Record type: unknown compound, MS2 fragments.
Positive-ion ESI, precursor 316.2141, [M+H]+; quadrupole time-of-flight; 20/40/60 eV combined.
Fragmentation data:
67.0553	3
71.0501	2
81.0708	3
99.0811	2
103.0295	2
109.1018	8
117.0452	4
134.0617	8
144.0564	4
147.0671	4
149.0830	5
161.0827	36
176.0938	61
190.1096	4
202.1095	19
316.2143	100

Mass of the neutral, [M+H]+ basis: 316.2141 - 1.0073 = 315.2068 Da
With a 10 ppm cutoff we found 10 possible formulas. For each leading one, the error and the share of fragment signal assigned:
C15H30N3O2P -2.3 ppm, 89%
C17H25N5O +2.9 ppm, 100%
C16H29NO5 +7.1 ppm, 89%
Most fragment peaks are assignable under C17H25N5O, so it is kept (+2.9 ppm, RDBE 8).
MS2 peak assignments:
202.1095 C10H12N5+, loss of C7H14O
190.1096 C9H12N5+, loss of C8H14O
176.0938 C8H10N5+, loss of C9H16O
161.0827 C8H9N4+, loss of C9H17NO
147.0671 C7H7N4+, loss of C10H19NO
144.0564 C8H6N3+, loss of C9H20N2O
109.1018 C8H13+, loss of C9H13N5O
Annotated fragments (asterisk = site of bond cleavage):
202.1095 *CC(*)N(C)c1ncnc2nc(N)ccc12
190.1096 *C(*)N(C)c1ncnc2nc(N)ccc12
176.0938 *N(C)c1ncnc2nc(N)ccc12
161.0827 *c1ccc2c(N(*)C)ncnc2n1
Result: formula C17H25N5O, SMILES CCC1(CC)C(OC)CC1N(C)c1ncnc2nc(N)ccc12
Stereoisomers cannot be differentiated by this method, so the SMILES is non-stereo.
